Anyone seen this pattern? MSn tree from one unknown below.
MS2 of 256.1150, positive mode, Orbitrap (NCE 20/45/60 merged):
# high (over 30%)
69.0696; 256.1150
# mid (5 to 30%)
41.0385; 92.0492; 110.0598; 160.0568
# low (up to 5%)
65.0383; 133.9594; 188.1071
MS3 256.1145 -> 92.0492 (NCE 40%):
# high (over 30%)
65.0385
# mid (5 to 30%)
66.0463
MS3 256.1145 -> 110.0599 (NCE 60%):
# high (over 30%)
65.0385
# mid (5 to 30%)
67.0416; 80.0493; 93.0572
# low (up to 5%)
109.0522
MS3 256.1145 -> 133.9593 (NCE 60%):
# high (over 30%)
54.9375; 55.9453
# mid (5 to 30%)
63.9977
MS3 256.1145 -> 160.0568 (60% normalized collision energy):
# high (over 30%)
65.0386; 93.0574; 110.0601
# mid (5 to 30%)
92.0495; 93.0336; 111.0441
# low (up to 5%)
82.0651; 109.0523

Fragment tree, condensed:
C13H16F2NO2+ -(C7H10F2O2)-> C6H6N+
C13H16F2NO2+ -(C7H8F2O)-> C6H8NO+
C13H16F2NO2+ -(C6H8O)-> C7H8F2NO+
Question: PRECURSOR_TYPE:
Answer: [M+H]+
Question: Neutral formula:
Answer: C13H15F2NO2
Question: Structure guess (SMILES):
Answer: O=C(Nc1ccc(OC(F)F)cc1)C1CCCC1
